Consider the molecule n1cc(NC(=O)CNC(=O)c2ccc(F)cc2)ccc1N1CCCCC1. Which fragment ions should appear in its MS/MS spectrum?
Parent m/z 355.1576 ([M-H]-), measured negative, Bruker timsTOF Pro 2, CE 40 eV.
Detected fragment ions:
BEGIN PEAKS
355.1581/0.037 [C19H20FN4O2-]
259.1185/0.026 [C13H15N4O2-]
178.0315/0.826 [C9H5FNO2-]
176.1197/1.000 [C10H14N3-]
152.0501/0.023
150.0359/0.166 [C8H5FNO-]
134.0417/0.467 [C8H5FN-]
133.0647/0.330
120.0265/0.025 [C7H3FN-]
114.0360/0.026
107.0488/0.095 [C7H7O-]
95.0311/0.150 [C6H4F-]
END PEAKS
